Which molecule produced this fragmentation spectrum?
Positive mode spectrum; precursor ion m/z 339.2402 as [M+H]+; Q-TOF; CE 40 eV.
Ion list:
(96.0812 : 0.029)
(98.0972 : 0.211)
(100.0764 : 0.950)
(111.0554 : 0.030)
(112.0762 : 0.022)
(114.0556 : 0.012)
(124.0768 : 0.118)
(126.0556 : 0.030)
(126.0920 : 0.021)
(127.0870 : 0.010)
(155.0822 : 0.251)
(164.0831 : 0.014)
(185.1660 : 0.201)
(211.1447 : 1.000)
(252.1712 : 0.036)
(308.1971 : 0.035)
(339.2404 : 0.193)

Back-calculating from [M+H]+, 339.2402 - 1.0073 yields a neutral mass of 338.2329 Da.
Within 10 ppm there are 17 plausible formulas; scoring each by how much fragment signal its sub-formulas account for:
C10H30N10OS +1.3 ppm, 93%
C17H30N4O3 +3.3 ppm, 100%
C12H31ClN8O +5.9 ppm, 91%
C10H27FN10O2 +7.9 ppm, 90%
The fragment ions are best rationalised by C17H30N4O3 (delta +3.3 ppm, RDBE 5).
Going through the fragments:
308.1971 C16H26N3O3+, loss of methylamine (CH5N)
252.1712 C13H22N3O2+, loss of morpholine (C4H9NO)
211.1447 C11H19N2O2+, loss of C6H12N2O
185.1660 C10H21N2O+, loss of C7H10N2O2
155.0822 C7H11N2O2+, loss of C10H20N2O
126.0556 C6H8NO2+, loss of C11H23N3O
124.0768 C7H10NO+, loss of C10H21N3O2
100.0764 C5H10NO+, loss of C12H21N3O2; methylene-morpholinium
98.0972 C6H12N+, loss of C11H19N3O3
Q: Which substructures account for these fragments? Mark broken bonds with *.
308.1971 *CC(CCC(*)=O)NC(=O)N1CCCC(CN2CCOCC2)C1
252.1712 *CC1CCCN(C(=O)NC2CCC(=O)N(C)C2)C1
211.1447 *C(=O)N1CCCC(CN2CCOCC2)C1
185.1660 *N1CCCC(CN2CCOCC2)C1
Identified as C1(CN2CCOCC2)CCCN(C(=O)NC2CCC(=O)N(C)C2)C1 (molecular formula C17H30N4O3).
